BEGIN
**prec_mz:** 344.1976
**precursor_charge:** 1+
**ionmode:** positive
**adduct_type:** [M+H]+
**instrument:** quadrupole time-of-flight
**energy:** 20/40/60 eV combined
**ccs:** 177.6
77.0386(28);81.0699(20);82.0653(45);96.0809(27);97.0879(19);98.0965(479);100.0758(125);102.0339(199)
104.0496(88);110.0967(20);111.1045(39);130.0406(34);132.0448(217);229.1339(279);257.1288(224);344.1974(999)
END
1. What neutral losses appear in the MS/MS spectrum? C4H9NO (morpholine) to 257.1288
2. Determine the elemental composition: C19H25N3O3
3. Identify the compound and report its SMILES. c1ccc(OCC(=O)N2CCC(CN3CCOCC3)CC2)cc1C#N
